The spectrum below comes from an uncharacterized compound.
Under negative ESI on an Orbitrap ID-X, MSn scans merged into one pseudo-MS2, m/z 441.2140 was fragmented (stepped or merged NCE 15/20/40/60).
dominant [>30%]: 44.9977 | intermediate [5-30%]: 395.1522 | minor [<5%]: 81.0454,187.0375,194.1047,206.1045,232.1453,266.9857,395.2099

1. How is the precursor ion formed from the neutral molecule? [M+HCOO]-
2. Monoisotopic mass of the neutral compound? 396.2161
3. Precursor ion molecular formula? C23H29N4O5-
4. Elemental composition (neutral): C22H28N4O3
5. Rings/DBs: 11
6. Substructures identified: methoxy; urea; benzene ring; piperazine
7. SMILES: COc1cccc(CNC(=O)N2CCN(C(=O)N(C)Cc3ccccc3)CC2)c1
